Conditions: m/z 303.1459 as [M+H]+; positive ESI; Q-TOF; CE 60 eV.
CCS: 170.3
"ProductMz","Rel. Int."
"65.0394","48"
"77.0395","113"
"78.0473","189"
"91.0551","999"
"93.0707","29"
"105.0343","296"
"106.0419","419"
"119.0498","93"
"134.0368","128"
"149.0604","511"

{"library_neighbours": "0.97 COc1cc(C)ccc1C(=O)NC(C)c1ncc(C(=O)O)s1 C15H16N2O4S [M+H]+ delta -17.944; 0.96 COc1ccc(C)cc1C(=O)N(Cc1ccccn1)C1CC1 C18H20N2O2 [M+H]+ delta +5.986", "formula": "C15H18N4O3", "diagnostic_ions": "105.0343 = benzoyl; 77.0395 = phenyl", "groups": "amide, methoxy, benzene ring", "smiles": "COc1cc(C)ccc1C(=O)NC1CCOC1c1ncn[nH]1", "name": "2-methoxy-4-methyl-N-[(2R,3S)-2-(1H-1,2,4-triazol-5-yl)oxolan-3-yl]benzamide"}
